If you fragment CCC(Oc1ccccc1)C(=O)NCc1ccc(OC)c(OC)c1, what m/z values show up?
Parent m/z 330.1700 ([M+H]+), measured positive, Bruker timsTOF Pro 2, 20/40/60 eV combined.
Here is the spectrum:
ms2 <- data.frame(mzs = c(77.039, 79.055, 90.047, 91.054, 106.042, 107.050, 135.045, 135.081, 136.052, 151.076),
  intensities = c(35, 21, 28, 41, 27, 194, 50, 67, 29, 1000))
Ion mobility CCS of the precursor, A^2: 184.0
